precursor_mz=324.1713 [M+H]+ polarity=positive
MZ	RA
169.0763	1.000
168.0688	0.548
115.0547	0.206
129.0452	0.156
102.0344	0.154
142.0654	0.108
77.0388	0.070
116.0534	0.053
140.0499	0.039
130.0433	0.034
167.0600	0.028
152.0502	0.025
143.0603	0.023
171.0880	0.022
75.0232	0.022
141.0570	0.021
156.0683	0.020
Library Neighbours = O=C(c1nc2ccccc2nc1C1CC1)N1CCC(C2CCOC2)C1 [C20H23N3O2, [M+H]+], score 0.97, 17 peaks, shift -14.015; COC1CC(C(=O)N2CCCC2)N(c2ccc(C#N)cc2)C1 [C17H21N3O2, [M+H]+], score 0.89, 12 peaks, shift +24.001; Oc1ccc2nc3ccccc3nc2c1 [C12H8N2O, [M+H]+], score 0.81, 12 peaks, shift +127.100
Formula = C19H21N3O2
Precursor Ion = C19H22N3O2+
Fragments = 169.0763 C11H9N2+, 168.0688 C11H8N2+, 140.0499 C10H6N+, 129.0452 C8H5N2+, 77.0388 C6H5+
Smiles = O=C(c1nc2ccccc2nc1C1CC1)N1CC(C2CCOC2)C1
Name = 2-cyclopropyl-3-[3-(oxolan-3-yl)azetidine-1-carbonyl]quinoxaline
Instrument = Bruker timsTOF Pro 2
Collision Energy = 60 eV
Ccs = 175.7
